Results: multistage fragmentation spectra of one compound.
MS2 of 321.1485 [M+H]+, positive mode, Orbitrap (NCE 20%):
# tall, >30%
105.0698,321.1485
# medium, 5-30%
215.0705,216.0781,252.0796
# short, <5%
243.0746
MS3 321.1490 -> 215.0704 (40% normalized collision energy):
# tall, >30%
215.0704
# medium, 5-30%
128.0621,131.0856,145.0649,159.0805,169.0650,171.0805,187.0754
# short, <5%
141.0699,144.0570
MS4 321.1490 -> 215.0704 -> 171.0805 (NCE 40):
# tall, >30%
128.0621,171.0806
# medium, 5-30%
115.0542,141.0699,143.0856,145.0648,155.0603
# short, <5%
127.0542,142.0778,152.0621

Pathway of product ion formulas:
C21H21O3+ -(C8H10)-> C13H11O3+ -(CO2)-> C12H11O+
1. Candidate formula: C21H20O3
2. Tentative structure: Cc1cccc(COc2cc(C)cc3oc(=O)c4c(c23)CCC4)c1
